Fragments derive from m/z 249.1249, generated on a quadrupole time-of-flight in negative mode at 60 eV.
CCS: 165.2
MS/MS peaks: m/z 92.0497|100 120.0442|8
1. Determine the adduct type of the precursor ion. [M-H]-
2. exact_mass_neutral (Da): 250.1317
3. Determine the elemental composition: C13H18N2O3
4. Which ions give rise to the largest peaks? 120.0442 C7H6NO-, 92.0497 C6H6N-
5. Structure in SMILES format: O=C(O)C(CC(C)C)NC(=O)c1cncc(C)c1
